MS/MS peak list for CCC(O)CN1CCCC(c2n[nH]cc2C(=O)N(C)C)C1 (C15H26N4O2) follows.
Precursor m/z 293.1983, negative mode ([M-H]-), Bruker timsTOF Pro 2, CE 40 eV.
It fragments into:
133.040|6 <C7H5N2O->
135.055|5 <C7H7N2O->
152.081|7 <C7H10N3O->
164.082|15 <C8H10N3O->
190.099|15
192.113|34 <C10H14N3O->
204.114|39 <C11H14N3O->
206.129|6 <C11H16N3O->
221.141|100
235.157|86
291.179|6
293.197|33 <C15H25N4O2->
